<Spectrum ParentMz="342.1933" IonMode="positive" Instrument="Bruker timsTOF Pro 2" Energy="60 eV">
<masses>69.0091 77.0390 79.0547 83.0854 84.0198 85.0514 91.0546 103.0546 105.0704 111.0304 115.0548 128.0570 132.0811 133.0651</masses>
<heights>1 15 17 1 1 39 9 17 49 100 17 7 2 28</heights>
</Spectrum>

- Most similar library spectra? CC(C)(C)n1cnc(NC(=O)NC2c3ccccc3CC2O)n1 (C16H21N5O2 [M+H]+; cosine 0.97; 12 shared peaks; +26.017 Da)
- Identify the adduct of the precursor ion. [M+H]+
- Formula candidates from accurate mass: C18H23N5O2 (+2.5 ppm), C17H27NO6 (+6.4 ppm), C15H27N5O2S (-7.4 ppm), C15H33ClNO3P (-7.7 ppm), C11H28N5O5P (+9.4 ppm); 32 CHNOPSFCl formulas within 10 ppm
- MolecularFormula: C18H23N5O2
- What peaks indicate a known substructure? 91.0546 = benzyl/tropylium, 77.0390 = phenyl
- Annotated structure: O=C(Nc1ncn(C2CCCCC2)n1)NC1c2ccccc2CC1O
